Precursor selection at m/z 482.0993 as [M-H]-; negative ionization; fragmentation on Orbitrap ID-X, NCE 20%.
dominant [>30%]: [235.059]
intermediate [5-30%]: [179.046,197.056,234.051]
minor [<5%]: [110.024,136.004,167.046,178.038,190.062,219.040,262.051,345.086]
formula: C24H19F2N3O4S
name: Baloxavir
smiles: O=C1c2c(O)c(=O)ccn2N(C2c3ccccc3SCc3c2ccc(F)c3F)C2COCCN12
